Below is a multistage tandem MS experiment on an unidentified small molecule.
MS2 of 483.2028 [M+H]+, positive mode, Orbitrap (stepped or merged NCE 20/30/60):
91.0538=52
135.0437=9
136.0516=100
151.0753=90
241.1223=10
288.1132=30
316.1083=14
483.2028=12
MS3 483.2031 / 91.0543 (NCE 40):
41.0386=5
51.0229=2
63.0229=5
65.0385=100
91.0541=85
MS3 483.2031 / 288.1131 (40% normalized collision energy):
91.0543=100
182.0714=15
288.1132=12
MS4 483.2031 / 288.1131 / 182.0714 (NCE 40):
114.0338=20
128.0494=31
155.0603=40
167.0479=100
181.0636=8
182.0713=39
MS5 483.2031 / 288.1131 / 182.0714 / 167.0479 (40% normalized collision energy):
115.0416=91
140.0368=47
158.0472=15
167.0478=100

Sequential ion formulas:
C28H27N4O4+, minus C21H20N4O4 gives C7H7+
C28H27N4O4+, minus C10H13NO3 gives C18H14N3O+, minus C7H6O gives C11H8N3+, minus CH3 gives C10H5N3+
Q: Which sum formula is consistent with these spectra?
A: C28H26N4O4
Q: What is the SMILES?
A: COc1cccc(CNC(=O)Cn2c3ccccc3c3ncn(Cc4ccccc4)c(=O)c32)c1OC
